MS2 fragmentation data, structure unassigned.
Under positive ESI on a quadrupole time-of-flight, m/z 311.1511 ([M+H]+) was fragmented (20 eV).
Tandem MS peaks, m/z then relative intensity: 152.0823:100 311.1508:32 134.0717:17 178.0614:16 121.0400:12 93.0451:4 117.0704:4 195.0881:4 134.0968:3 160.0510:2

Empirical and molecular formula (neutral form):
C17H18N4O2
Compound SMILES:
CNC(=O)c1cccc(NC(=O)NC2Cc3ccccc3C2)n1
Compound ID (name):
6-{[(2,3-dihydro-1H-inden-2-yl)carbamoyl]amino}-N-methylpyridine-2-carboxamide
